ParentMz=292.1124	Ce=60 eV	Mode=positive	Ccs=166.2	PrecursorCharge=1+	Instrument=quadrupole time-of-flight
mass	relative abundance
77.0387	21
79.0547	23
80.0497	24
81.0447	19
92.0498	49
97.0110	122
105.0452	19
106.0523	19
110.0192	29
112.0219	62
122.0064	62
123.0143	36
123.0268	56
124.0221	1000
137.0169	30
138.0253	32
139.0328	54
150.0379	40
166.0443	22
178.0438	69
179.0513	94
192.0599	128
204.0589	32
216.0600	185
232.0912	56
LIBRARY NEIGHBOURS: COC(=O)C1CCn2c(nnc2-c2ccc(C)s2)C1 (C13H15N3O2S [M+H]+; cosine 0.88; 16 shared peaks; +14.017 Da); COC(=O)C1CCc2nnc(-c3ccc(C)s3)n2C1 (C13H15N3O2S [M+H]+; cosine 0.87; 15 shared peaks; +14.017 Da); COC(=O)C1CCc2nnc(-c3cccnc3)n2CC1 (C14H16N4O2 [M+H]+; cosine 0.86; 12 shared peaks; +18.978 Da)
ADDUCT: [M+H]+
NEUTRAL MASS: 291.1041
FORMULA: C14H17N3O2S
FRAGMENTS: 232.0912 C12H14N3S+; 216.0600 C11H10N3S+; 204.0589 C10H10N3S+; 192.0599 C9H10N3S+; 178.0438 C8H8N3S+; 97.0110 C5H5S+
SMILES: C1(C(=O)OC)CCc2nnc(-c3ccc(C)s3)n2CC1
NAME: methyl 3-(5-methylthiophen-2-yl)-5H,6H,7H,8H,9H-[1,2,4]triazolo[4,3-a]azepine-7-carboxylate
